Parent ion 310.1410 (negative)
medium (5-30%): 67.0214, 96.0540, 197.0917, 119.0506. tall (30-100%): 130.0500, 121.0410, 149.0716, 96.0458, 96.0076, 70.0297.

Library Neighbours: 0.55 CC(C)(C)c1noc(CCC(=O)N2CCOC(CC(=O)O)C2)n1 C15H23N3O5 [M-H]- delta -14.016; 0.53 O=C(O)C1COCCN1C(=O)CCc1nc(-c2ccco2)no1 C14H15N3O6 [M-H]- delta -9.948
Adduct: [M-H]-
Formula: C14H21N3O5
Fragments: 149.0716 C8H9N2O-, 130.0500 C5H8NO3-, 121.0410 C6H5N2O-, 96.0458 C5H6NO-, 96.0076 C4H2NO2-
Rdbe: 6
Smiles: CC(C)(C)c1noc(CCC(=O)N2CCOCC2C(=O)O)n1
Name: 4-[3-(3-tert-butyl-1,2,4-oxadiazol-5-yl)propanoyl]morpholine-3-carboxylic acid
Instrument: Bruker timsTOF Pro 2
Collision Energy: 60 eV
Ccs: 183.7
